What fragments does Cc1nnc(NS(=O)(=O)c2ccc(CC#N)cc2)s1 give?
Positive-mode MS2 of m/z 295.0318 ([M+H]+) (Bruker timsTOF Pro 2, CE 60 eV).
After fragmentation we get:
63.023:3 | 89.039:100 | 90.034:8 | 116.050:42
